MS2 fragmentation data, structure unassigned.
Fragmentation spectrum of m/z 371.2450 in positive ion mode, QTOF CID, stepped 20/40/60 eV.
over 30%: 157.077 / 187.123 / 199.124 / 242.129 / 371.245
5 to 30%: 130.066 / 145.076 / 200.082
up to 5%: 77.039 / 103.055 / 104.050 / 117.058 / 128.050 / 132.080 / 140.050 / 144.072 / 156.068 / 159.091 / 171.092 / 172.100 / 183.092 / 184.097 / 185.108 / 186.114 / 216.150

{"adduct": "[M+H]+", "formula": "C21H30N4O2", "smiles": "CC(C)c1nn(-c2ccccc2)cc1CNC(=O)NC1CCOC(C)(C)C1"}
